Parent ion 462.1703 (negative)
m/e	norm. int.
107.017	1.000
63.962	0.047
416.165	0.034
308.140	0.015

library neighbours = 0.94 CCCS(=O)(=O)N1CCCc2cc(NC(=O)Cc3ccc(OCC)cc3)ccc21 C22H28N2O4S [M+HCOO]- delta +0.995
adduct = [M+HCOO]-
candidate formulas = C21H27N3O4S (-0.3 ppm), C20H30F2NO2PS (+4.3 ppm), C13H26ClF2N7O4 (+4.3 ppm), C17H26F2N5O3P (-4.9 ppm); 68 CHNOPSFCl formulas within 5 ppm
formula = C21H27N3O4S
smiles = CCCS(=O)(=O)N1CCCc2cc(NC(=O)Nc3ccccc3OCC)ccc21
instrument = Orbitrap ID-X
collision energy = NCE 20%
